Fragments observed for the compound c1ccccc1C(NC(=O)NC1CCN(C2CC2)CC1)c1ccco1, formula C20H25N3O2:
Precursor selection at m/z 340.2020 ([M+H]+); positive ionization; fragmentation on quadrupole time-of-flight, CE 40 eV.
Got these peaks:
|m/z|intensità|assegnazione|
|---:|---:|---:|
|124.113|0.061|C8H14N+|
|127.055|0.038|C10H7+|
|128.063|0.088|C10H8+|
|129.071|0.097|C10H9+|
|157.066|1.000|C11H9O+|
|167.119|0.046|C9H15N2O+|
Collision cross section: 184.6
